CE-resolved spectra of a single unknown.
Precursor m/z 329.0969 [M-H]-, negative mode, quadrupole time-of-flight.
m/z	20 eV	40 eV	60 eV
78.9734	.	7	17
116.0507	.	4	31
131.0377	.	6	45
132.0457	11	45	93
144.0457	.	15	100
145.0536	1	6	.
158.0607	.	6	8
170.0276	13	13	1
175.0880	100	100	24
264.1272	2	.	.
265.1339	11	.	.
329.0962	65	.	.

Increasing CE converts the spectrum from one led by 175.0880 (C10H11N2O-) to one led by 144.0457 (C9H6NO-).
Determine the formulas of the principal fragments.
175.0880 C10H11N2O-, 170.0276 C7H8NO2S-, 144.0457 C9H6NO-, 132.0457 C8H6NO-, 131.0377 C8H5NO-, 116.0507 C8H6N-, 78.9734 HNO2S-
Elemental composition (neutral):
C17H18N2O3S
Top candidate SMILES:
O=C1Cc2ccccc2N1CCNS(=O)(=O)Cc1ccccc1
